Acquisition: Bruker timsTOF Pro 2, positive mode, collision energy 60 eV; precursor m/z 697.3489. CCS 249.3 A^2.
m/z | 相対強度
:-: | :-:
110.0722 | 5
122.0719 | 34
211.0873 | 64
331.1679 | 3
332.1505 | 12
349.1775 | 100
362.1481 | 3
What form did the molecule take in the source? [2M+H]+
Neutral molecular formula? C19H20N6O
Key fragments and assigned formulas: 349.1775 C19H21N6O+; 211.0873 C13H11N2O+; 122.0719 C6H8N3+
Propose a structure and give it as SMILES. O=C(NCc1nnc2n1CCC2)c1cc(C2CC2)nn1-c1ccccc1
